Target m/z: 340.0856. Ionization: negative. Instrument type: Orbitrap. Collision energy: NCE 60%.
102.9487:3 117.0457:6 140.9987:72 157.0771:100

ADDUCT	[M-H]-
FORMULA	C18H16ClN3O2
FRAGMENTS	157.0771 C10H9N2-; 117.0457 C7H5N2-
RDBE	12
SMILES	COc1ccc(Cl)cc1NC(=O)Nc1cc(C)nc2ccccc12
